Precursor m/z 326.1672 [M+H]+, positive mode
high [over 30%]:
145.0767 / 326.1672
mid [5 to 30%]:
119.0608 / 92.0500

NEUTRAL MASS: 325.1590
CANDIDATE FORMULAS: C19H20FN3O (+2.7 ppm), C15H26ClF2NO2 (-6.4 ppm), C18H28ClNS (-9.8 ppm); 30 CHNOPSFCl formulas within 10 ppm
FORMULA: C19H20FN3O
FRAGMENTS: 119.0608 C7H7N2+
SMILES: Cc1cccn2cc(CN3CC(O)CC3c3cccc(F)c3)nc12
INSTRUMENT: Bruker timsTOF Pro 2
COLLISION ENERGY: 20/40/60 eV combined
CCS: 173.8
